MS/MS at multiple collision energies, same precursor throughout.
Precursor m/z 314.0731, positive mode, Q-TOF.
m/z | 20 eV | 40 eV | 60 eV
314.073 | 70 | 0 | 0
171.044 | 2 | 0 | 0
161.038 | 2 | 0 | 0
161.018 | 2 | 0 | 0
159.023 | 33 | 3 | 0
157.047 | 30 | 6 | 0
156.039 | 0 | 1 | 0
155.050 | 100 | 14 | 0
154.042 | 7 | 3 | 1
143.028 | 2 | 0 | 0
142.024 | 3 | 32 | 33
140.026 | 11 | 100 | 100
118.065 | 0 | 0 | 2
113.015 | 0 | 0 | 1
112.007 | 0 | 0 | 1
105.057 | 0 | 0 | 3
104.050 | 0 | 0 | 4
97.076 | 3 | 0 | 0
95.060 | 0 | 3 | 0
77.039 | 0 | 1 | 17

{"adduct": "[M+H]+", "fragments": "140.026 C7H7ClN+, 77.039 C6H5+", "formula": "C13H16ClN3O2S", "smiles": "CCN(c1ccccc1Cl)S(=O)(=O)c1cn(C)c(C)n1"}
